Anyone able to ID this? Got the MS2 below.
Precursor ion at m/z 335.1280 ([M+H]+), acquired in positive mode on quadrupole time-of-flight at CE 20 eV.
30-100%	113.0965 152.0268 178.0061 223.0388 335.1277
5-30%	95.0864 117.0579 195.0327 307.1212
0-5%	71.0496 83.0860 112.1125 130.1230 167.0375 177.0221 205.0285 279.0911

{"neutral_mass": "334.1197", "precursor_ion": "C16H20ClN4O2+", "fragments": "223.0388 C9H8ClN4O+; 113.0965 C7H13O+; 95.0864 C7H11+", "formula": "C16H19ClN4O2", "rdbe": "9", "groups": "amide, benzene ring, aryl chloride", "smiles": "c1(-n2cc(C(=O)NC3(CCC)CCOC3)nn2)ccccc1Cl"}
